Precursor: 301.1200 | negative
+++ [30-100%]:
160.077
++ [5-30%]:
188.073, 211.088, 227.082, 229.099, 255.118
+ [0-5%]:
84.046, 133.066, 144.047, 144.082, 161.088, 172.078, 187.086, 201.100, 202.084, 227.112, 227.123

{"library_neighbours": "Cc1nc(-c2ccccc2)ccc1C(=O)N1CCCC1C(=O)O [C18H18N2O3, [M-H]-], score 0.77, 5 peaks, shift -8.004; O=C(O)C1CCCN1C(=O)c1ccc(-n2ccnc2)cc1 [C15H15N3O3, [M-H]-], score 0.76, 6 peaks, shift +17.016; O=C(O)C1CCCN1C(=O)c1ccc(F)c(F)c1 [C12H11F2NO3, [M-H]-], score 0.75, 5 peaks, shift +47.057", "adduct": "[M-H]-", "neutral_mass": "302.1267", "formula": "C16H18N2O4", "fragments": "255.118 C15H15N2O2-, 229.099 C13H13N2O2-, 227.082 C13H11N2O2-, 211.088 C13H11N2O-, 188.073 C11H10NO2-, 160.077 C10H10NO-, 144.047 C9H6NO-, 84.046 C4H6NO-", "groups": "carboxylic acid; amide; lactam; benzene ring; pyrrolidine", "smiles": "O=C(O)C1CCCN1C(=O)c1ccc(N2CCCC2=O)cc1", "name": "(2R)-1-[4-(2-oxopyrrolidin-1-yl)benzoyl]pyrrolidine-2-carboxylic acid", "instrument": "Bruker timsTOF Pro 2", "collision_energy": "40 eV", "ccs": "183.8"}
